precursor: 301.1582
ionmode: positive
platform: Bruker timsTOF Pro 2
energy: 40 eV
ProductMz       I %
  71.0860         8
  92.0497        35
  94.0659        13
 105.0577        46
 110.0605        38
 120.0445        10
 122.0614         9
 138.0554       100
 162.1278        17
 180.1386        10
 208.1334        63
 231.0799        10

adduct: [M+H]+
formula: C14H24N2O3S
smiles: COc1cc(NCC(C)(C)C)ccc1S(=O)(=O)N(C)C
